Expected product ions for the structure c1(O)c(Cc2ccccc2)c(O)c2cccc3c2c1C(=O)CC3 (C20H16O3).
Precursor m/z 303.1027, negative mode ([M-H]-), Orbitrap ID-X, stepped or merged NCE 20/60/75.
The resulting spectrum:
m/e,I
183.044,3
184.052,23
211.039,2
212.047,7
259.112,7
301.086,8
303.102,100
